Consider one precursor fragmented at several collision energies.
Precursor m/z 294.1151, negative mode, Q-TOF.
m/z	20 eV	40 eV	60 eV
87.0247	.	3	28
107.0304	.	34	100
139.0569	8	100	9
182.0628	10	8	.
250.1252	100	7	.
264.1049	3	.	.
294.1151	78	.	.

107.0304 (C7H4F-) becomes the base peak at high energy, while 250.1252 (C14H17FNO2-) holds that role at low energy.
ADDUCT: [M-H]-
FORMULA: C15H18FNO4
SMILES: COCc1cc(C(=O)N2CCC(C)(C(=O)O)C2)ccc1F
